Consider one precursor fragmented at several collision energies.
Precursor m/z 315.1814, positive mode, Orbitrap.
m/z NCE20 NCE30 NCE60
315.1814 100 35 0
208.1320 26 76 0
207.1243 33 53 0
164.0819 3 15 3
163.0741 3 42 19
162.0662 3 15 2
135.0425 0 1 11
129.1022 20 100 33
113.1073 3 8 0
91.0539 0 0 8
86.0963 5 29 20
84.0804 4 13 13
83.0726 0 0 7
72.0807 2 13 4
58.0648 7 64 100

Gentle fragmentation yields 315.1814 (C17H23N4O2+) as the main ion, while stronger fragmentation makes 58.0648 (C3H8N+) the main ion.
Fragmented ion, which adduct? [M+H]+. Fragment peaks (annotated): 207.1243 C10H15N4O+, 164.0819 C8H10N3O+, 163.0741 C8H9N3O+, 162.0662 C8H8N3O+, 135.0425 C6H5N3O+, 86.0963 C5H12N+, 84.0804 C5H10N+, 72.0807 C4H10N+. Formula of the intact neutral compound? C17H22N4O2. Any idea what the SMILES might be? Cc1ccc(OCc2nc(C#N)c(NCCCN(C)C)o2)cc1.
